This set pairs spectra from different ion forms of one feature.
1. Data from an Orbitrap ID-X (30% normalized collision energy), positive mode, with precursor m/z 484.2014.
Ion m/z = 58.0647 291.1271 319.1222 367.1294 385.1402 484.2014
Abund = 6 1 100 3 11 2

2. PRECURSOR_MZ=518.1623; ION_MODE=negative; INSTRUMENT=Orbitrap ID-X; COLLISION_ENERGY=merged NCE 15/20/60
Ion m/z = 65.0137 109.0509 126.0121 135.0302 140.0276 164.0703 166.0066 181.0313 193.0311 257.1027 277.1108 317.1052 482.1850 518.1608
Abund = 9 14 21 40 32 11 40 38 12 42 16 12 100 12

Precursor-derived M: 483.1941 from 484.2014 as [M+H]+, 483.1929 from 518.1623 as [M+Cl]-.
Question: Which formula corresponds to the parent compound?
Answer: C24H29N5O4S
Question: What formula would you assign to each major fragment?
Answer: from the [M+H]+ precursor, 319.1222 C15H19N4O2S+; 58.0647 C3H8N+
Question: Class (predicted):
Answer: Benzoic acids and derivatives
Question: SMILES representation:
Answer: O(CC)C(=O)c1ccc(NC(=O)CSc2cc(N3CCC(C(=O)NC4CC4)CC3)ncn2)cc1
Question: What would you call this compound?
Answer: ETHYL 4-[2-({6-[4-(CYCLOPROPYLCARBAMOYL)PIPERIDIN-1-YL]PYRIMIDIN-4-YL}SULFANYL)ACETAMIDO]BENZOATE
